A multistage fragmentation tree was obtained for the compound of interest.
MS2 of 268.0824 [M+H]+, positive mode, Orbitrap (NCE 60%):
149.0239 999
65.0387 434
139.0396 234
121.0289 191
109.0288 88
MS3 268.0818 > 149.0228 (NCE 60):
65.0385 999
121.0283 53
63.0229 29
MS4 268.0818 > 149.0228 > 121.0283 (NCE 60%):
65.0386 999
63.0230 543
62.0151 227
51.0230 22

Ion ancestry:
C12H14NO6+ -(C4H9NO3)-> C8H5O3+ -(CO)-> C7H5O2+
formula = C12H13NO6
smiles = CC(O)(CNC(=O)c1ccc2c(c1)OCO2)C(=O)O
